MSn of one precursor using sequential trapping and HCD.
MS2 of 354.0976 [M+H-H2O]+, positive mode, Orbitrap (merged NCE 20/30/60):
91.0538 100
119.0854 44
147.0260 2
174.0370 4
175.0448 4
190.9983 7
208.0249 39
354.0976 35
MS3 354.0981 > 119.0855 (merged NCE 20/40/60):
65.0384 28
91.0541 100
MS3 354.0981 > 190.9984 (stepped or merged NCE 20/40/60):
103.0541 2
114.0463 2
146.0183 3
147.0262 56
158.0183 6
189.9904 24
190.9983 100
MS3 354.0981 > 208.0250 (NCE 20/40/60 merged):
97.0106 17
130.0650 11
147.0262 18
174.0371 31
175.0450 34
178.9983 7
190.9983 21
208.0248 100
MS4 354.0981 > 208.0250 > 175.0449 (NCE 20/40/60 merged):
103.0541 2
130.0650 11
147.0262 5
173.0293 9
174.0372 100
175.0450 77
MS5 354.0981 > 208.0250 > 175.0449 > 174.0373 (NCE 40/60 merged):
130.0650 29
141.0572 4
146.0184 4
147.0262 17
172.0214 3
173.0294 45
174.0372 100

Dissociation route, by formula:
C20H20NOS2+ -(C11H9NOS2)-> C9H11+
C20H20NOS2+ -(C10H13NO)-> C10H7S2+
C20H20NOS2+ -(C10H10O)-> C10H10NS2+ -(HS)-> C10H9NS+ -(H)-> C10H8NS+
1. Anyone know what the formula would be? C20H21NO2S2
2. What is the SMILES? c1ccc(C(CC)C(=O)NCc2ccc(C(O)c3ccsc3)s2)cc1
